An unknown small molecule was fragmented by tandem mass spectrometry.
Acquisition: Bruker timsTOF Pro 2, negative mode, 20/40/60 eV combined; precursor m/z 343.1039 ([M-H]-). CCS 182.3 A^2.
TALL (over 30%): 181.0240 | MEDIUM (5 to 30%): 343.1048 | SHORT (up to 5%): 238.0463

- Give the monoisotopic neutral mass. 344.1107
- Elemental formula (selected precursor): C17H16FN4OS-
- Main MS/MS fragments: 238.0463 C10H9FN3OS-, 181.0240 C8H6FN2S-
- Ion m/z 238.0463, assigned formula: C10H9FN3OS-
- Identify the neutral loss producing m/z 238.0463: C7H7N
- Deduce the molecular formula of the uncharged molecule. C17H17FN4OS
- Ring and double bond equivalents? 11
- Does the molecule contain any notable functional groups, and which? urea; benzene ring; pyridine; thiazole; aryl fluoride
- SMILES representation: Cc1c(F)ccc2sc(NC(=O)N(C)CCc3ccccn3)nc12
